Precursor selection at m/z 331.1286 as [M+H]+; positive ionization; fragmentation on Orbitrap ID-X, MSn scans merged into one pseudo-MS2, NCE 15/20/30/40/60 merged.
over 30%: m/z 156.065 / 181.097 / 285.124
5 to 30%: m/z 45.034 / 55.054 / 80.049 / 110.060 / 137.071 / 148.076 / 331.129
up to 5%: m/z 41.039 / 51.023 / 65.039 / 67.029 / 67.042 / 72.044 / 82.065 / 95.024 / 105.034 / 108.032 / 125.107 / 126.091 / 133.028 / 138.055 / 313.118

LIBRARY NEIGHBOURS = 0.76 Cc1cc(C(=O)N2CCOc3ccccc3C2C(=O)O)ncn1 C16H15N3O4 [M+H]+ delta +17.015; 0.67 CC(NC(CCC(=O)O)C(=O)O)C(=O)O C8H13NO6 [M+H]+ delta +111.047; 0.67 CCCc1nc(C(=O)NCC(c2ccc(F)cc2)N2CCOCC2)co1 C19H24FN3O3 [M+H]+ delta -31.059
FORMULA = C17H18N2O5
FRAGMENTS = 285.124 C16H17N2O3+; 181.097 C9H13N2O2+; 148.076 C9H10NO+; 137.071 C7H9N2O+; 110.060 C6H8NO+; 82.065 C5H8N+; 80.049 C5H6N+; 45.034 C2H5O+
NEUTRAL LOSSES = CH2O2 (formic acid (or H2O + CO)) to 285.124
SMILES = CCCc1nc(C(=O)N2CCOc3ccccc3C2C(=O)O)co1
